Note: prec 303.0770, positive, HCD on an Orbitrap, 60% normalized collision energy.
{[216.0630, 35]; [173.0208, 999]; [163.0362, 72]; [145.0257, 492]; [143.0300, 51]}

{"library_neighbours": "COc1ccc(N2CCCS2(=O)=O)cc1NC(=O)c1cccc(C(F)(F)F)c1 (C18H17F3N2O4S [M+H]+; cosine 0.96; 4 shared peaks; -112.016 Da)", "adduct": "[M+H]+", "candidate_formulas": "C12H15ClF4O2 (+0.2 ppm), C13H13F3N2OS (-1.1 ppm), C12H16Cl2N4O (-1.3 ppm), C15H17ClF2S (-3.4 ppm); 33 CHNOPSFCl formulas within 5 ppm", "formula": "C13H13F3N2OS", "smiles": "CCSC1=NCCN1C(=O)c1ccc(C(F)(F)F)cc1"}
